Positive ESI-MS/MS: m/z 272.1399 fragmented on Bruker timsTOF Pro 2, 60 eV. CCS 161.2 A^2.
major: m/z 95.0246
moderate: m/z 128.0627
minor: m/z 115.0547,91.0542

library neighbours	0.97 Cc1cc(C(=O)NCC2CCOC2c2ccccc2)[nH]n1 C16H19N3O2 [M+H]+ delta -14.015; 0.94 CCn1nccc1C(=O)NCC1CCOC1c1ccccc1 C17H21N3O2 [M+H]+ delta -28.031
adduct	[M+H]+
formula	C15H17N3O2
precursor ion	C15H18N3O2+
groups	amide, benzene ring, pyrazole
smiles	c1ccccc1C1OCCC1CNC(=O)c1cc[nH]n1
